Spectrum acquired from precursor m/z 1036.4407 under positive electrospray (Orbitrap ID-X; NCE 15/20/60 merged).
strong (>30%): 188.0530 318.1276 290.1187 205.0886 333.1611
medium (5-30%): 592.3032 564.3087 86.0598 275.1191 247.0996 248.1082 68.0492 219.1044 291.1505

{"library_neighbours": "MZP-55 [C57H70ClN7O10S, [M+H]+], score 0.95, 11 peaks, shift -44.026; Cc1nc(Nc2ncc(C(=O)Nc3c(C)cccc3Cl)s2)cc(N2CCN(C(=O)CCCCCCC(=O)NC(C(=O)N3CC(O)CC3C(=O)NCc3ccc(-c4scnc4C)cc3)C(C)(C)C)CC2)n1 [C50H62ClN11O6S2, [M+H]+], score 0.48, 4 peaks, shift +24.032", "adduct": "[M+H]+", "formula": "C55H66ClN7O9S", "smiles": "CC(=O)N1c2ccc(-c3ccc(C(=O)NCCOCCOCCOCC(=O)NC(C(=O)N4CC(O)CC4C(=O)NCc4ccc(-c5scnc5C)cc4)C(C)(C)C)cc3)cc2C(Nc2ccc(Cl)cc2)CC1C", "name": "MZP-54"}
